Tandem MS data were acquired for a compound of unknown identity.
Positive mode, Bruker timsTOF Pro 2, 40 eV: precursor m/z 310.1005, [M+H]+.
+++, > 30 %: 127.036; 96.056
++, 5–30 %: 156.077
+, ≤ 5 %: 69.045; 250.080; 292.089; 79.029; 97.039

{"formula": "C14H13F2N3O3", "smiles": "COC(=O)Cn1ccc(NC(=O)Cc2ccc(F)cc2F)n1"}
